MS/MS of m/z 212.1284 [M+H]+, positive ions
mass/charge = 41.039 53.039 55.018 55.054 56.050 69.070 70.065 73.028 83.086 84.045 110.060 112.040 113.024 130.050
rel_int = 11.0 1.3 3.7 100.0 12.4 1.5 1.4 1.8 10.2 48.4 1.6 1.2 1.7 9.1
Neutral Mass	211.1208
Formula	C11H17NO3
Precursor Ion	C11H18NO3+
Fragments	84.045 C4H6NO+, 56.050 C3H6N+, 55.054 C4H7+
Groups	carboxylic acid; lactam
Smiles	O=C(O)C1CC(=O)N(C2CCCCC2)C1
Instrument	Orbitrap ID-X
Collision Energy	NCE 60%
